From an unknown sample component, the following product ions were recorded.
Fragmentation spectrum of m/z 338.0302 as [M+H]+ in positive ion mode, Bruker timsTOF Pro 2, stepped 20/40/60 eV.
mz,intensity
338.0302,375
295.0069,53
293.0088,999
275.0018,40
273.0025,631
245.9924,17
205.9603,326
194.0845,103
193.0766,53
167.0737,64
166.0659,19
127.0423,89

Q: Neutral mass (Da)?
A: 337.0226
Q: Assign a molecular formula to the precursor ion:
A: C14H14BrFN3O+
Q: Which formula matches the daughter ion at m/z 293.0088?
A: C13H11BrFN2+
Q: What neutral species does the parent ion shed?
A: CH3NO (formamide (or NH3 + CO)) to 293.0088
Q: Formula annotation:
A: C14H13BrFN3O
Q: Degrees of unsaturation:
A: 9
Q: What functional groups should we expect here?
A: amide; benzene ring; pyridine; pyrrolidine; aryl bromide
Q: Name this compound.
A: (2S,4R)-1-(8-bromoquinolin-2-yl)-4-fluoropyrrolidine-2-carboxamide
Q: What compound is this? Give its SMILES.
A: NC(=O)C1CC(F)CN1c1ccc2cccc(Br)c2n1
